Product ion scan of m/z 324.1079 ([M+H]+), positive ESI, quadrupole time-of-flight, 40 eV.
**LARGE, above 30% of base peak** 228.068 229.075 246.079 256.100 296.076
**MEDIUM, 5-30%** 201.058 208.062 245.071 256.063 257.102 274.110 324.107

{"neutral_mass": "323.0994", "precursor_ion": "C14H13F3N5O+", "neutral_losses": "C2H4 (ethylene) to 296.076", "formula": "C14H12F3N5O", "smiles": "CCn1cnc2c(Nc3ccc(OC(F)F)c(F)c3)ncnc21", "name": "N-[4-(difluoromethoxy)-3-fluorophenyl]-9-ethyl-9H-purin-6-amine"}
